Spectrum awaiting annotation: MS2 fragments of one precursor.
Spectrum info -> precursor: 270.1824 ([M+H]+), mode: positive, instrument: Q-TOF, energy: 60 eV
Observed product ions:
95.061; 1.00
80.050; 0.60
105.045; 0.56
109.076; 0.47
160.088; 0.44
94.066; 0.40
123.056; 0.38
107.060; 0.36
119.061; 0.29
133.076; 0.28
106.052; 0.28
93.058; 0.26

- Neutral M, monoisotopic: 269.1739
- Parent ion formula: C13H24N3O3+
- Annotated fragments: 160.088 C9H10N3+, 123.056 C6H7N2O+, 109.076 C6H9N2+, 107.060 C6H7N2+, 105.045 C6H5N2+, 95.061 C5H7N2+, 94.066 C6H8N+, 80.050 C5H6N+
- Label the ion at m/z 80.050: C5H6N+
- Proposed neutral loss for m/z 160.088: C4H14O3
- Candidate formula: C13H23N3O3
- IHD? 4
- Which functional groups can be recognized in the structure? methoxy; tertiary amine; morpholine; pyrazole
- What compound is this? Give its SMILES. COC(CN1CCOC(C)(c2cnn(C)c2)C1)OC
- What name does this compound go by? 4-(2,2-dimethoxyethyl)-2-methyl-2-(1-methyl-1H-pyrazol-4-yl)morpholine
